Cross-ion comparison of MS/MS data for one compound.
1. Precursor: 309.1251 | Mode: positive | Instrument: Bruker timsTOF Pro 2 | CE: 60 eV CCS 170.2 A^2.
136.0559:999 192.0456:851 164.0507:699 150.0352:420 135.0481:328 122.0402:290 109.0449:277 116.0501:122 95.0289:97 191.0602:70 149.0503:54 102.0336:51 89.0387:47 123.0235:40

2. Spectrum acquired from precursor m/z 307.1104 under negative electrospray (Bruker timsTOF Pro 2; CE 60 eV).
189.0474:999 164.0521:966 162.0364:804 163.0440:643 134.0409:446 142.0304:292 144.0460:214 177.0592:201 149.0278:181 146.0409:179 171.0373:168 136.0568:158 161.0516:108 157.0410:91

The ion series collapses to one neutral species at 308.1178 from 309.1251 as [M+H]+, 308.1177 from 307.1104 as [M-H]-.
{"formula": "C15H17FN2O4", "fragments": "from the [M-H]- precursor, 189.0474 C10H6FN2O-, 164.0521 C9H7FNO-, 163.0440 C9H6FNO-, 162.0364 C9H5FNO-, 134.0409 C8H5FN-", "smiles": "O=C1CCc2cc(C(=O)NC3(CO)CCOC3)c(F)cc2N1", "name": "7-fluoro-N-[3-(hydroxymethyl)oxolan-3-yl]-2-oxo-1,2,3,4-tetrahydroquinoline-6-carboxamide"}
